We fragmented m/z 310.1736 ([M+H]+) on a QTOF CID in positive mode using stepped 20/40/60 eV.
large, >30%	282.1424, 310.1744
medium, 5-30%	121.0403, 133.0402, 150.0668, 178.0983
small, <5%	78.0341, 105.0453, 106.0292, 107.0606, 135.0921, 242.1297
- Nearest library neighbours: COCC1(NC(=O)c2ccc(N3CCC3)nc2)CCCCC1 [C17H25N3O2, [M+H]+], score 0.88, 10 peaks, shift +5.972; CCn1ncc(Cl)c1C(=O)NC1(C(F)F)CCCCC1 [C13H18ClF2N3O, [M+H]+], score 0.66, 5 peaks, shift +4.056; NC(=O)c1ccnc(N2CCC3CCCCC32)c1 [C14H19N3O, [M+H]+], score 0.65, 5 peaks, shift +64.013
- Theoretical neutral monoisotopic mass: 309.1653
- Which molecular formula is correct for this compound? C16H21F2N3O
- Interpreted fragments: 282.1424 C14H18F2N3O+, 178.0983 C9H12N3O+, 150.0668 C7H8N3O+, 133.0402 C7H5N2O+, 121.0403 C6H5N2O+
- Which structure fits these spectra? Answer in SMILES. O=C(NC1(C(F)F)CCCCC1)c1ccc(N2CCC2)nc1
- Substance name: 6-(azetidin-1-yl)-N-[1-(difluoromethyl)cyclohexyl]pyridine-3-carboxamide
